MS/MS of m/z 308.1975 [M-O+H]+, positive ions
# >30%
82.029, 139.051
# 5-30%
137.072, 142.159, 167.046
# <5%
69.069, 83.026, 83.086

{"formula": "C16H25N3O4", "smiles": "CC(C)c1cc(C(=O)N2CCOCC2C(=O)O)nn1C(C)(C)C", "instrument": "Bruker timsTOF Pro 2", "collision_energy": "40 eV", "ccs": "173.9"}
